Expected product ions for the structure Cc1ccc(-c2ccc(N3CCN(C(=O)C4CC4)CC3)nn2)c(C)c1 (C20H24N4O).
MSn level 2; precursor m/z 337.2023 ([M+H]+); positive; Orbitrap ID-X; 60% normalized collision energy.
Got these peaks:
(69.0331, 60.2) = C4H5O+,(70.0649, 14.3) = C4H8N+,(83.0599, 19.0) = C4H7N2+,(136.0865, 14.5) = C7H10N3+,(226.1337, 89.0) = C14H16N3+,(252.1499, 13.0) = C16H18N3+,(269.1763, 100.0) = C16H21N4+
